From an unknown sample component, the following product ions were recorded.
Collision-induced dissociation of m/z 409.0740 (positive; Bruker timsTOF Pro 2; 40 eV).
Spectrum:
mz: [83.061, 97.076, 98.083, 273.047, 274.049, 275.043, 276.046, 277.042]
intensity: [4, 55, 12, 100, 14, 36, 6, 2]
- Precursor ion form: [M+H]+
- Annotated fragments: 273.047 C11H14ClN2O2S+, 97.076 C5H9N2+, 83.061 C4H7N2+
- What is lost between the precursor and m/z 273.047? C6H4N2O2
- Suggest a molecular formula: C17H17ClN4O4S
- Rings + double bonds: 11
- Inferred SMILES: O=S(=O)(c1ccccc1Cl)N1CCN(Cc2nc(-c3ccco3)no2)CC1
- Compound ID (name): 1-(2-chlorobenzenesulfonyl)-4-{[3-(furan-2-yl)-1,2,4-oxadiazol-5-yl]methyl}piperazine
